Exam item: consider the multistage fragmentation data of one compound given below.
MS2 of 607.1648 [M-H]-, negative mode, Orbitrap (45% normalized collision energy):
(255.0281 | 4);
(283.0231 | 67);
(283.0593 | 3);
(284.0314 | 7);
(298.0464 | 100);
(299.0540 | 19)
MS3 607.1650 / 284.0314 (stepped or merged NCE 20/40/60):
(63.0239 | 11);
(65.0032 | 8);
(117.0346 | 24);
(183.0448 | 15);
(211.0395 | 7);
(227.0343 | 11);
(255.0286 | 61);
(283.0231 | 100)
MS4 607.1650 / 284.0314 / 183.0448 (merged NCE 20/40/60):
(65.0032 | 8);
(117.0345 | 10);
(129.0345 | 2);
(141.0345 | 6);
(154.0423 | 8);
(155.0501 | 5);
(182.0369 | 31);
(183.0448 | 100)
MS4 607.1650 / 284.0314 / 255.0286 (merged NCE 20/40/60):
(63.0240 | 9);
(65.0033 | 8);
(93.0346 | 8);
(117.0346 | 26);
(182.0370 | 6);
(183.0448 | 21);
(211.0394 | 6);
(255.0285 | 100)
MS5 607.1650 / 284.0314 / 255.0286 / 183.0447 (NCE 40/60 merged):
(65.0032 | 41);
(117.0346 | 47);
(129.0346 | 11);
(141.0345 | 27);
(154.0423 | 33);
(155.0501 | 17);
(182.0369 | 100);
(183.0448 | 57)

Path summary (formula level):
C28H31O15-, minus C13H23O9 gives C15H8O6-, minus CHO gives C14H7O5-
Formula: C28H32O15
Np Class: Shikimates and Phenylpropanoids > Flavonoids > Flavonols
Smiles: COc1ccc(-c2oc3cc(OC4OC(C)C(O)C(O)C4O)cc(O)c3c(=O)c2OC2OC(CO)C(O)C(O)C2O)cc1
Reported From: Asplenium bulbiferum
